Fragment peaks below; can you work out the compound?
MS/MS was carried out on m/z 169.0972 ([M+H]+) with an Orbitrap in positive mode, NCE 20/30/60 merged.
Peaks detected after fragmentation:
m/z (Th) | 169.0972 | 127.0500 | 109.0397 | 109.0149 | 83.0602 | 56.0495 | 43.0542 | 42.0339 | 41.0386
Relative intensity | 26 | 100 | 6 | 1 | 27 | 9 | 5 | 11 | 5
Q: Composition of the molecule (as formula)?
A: C8H12N2O2
Q: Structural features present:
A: carboxylic acid, pyrazole
Q: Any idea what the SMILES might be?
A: Cc1c(C(=O)O)cnn1C(C)C
